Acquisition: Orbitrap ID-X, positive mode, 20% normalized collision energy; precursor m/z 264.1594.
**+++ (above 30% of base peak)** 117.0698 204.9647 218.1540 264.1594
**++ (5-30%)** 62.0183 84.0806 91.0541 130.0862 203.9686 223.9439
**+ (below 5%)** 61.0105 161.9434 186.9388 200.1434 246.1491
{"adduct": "[M+H]+", "formula": "C15H21NO3", "fragments": "218.1540 C14H20NO+, 130.0862 C6H12NO2+, 117.0698 C9H9+, 91.0541 C7H7+, 84.0806 C5H10N+", "diagnostic_ions": "91.0541 = benzyl/tropylium", "smiles": "O=C(O)C1(NC(CO)Cc2ccccc2)CCCC1"}
